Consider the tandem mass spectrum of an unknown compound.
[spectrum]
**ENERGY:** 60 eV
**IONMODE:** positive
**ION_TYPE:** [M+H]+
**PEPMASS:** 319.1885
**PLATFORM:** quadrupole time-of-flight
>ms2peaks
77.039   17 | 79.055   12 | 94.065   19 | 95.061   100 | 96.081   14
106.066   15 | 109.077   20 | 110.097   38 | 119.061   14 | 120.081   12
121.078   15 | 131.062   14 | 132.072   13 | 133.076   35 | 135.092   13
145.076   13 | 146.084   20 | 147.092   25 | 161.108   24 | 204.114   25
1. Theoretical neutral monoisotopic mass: 318.1804
2. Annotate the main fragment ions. 133.076 C8H9N2+; 110.097 C7H12N+; 95.061 C5H7N2+
3. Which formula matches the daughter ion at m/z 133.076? C8H9N2+
4. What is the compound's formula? C15H22N6O2
5. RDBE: 8
6. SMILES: Cc1nonc1C(=O)NCC1CCCN(C)C1c1ccnn1C
